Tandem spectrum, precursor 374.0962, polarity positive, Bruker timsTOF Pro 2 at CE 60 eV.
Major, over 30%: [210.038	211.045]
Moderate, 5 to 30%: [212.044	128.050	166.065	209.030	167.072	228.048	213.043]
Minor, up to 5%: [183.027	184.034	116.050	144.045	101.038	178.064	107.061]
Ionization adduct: [M+H]+. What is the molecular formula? C21H15N3O2S. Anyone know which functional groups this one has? amide; benzene ring; pyridine; thiophene. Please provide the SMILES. NC(=O)c1ccc(NC(=O)c2cc(-c3cccs3)nc3ccccc23)cc1. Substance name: N-(4-carbamoylphenyl)-2-(thiophen-2-yl)quinoline-4-carboxamide.
